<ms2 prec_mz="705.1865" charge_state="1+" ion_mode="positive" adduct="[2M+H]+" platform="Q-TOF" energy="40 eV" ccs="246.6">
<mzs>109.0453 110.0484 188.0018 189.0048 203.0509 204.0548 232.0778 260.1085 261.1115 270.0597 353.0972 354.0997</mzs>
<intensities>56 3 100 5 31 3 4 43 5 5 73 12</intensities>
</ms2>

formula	C16H17FN2O4S
diagnostic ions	109.0453 = fluorobenzyl
name	N-cyclopropyl-N-[(3-fluorophenyl)methyl]-5-(methylsulfamoyl)furan-3-carboxamide
smiles	CNS(=O)(=O)c1cc(C(=O)N(Cc2cccc(F)c2)C2CC2)co1
